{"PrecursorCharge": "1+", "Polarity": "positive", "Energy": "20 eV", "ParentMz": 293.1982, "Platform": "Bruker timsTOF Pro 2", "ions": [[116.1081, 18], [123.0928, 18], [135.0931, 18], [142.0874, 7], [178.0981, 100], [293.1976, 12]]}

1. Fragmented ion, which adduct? [M+H]+
2. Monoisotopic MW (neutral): 292.1899
3. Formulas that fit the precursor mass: C12H25FN4O3 (-0.5 ppm), C14H29ClN2O2 (-2.8 ppm), C15H24N4O2 (+3.4 ppm), C14H28O6 (+8.0 ppm); 11 CHNOPSFCl formulas within 10 ppm
4. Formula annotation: C15H24N4O2
5. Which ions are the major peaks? 178.0981 C9H12N3O+; 142.0874 C7H12NO2+; 135.0931 C8H11N2+; 123.0928 C7H11N2+; 116.1081 C6H14NO+
6. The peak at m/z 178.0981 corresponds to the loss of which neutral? C6H13NO
7. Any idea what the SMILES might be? CN(C)c1ncccc1CNC(=O)N1CCC(CO)CC1
